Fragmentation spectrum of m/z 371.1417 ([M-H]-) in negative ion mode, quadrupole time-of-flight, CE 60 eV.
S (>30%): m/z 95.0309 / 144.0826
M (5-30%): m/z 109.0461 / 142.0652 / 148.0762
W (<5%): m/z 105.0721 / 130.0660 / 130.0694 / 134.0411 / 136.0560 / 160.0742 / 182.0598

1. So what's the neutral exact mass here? 372.1485
2. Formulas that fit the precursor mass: C20H21FN2O4 (+1.2 ppm), C18H23F3N2OS (+1.8 ppm), C18H18F2N6O (-5.5 ppm), C20H24ClF3O (+5.9 ppm); 98 CHNOPSFCl formulas within 10 ppm
3. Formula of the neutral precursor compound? C20H21FN2O4
4. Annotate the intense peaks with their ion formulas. 148.0762 C9H10NO-, 142.0652 C10H8N-, 136.0560 C8H7FN-, 109.0461 C7H6F-, 95.0309 C6H4F-
5. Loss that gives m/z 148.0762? C11H10FNO3
6. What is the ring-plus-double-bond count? 11
7. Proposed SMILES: Cc1ccc(C(=O)NCC(=O)N(CC(=O)O)Cc2ccc(F)cc2)cc1C
